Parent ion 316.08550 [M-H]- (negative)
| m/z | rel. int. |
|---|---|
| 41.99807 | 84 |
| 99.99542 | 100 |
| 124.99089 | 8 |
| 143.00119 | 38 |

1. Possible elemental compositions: C16H16ClN3O2 (-1.0 ppm), C14H20FNO2S2 (+2.6 ppm), C9H16ClN9S (-3.2 ppm); 23 CHNOPSFCl formulas within 5 ppm
2. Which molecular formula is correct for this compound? C16H16ClN3O2
3. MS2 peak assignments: 143.00119 C5H4ClN2O-; 124.99089 C5H2ClN2-; 99.99542 C4H3ClN-; 41.99807 CNO-
4. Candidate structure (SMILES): O=C1CCC(NC(=O)c2cc(Cl)c[nH]2)C(c2ccccc2)N1
5. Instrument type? Orbitrap ID-X
6. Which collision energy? 60% (normalized)
